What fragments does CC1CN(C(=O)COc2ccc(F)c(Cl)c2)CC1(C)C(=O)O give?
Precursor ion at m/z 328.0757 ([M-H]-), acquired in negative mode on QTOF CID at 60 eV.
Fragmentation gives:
30-100%: 144.9861 [C6H3ClFO-] 109.0097 [C6H2FO-]. 5-30%: 89.0029 [C6HO-]. 0-5%: 144.0031 142.0865 [C7H12NO2-].
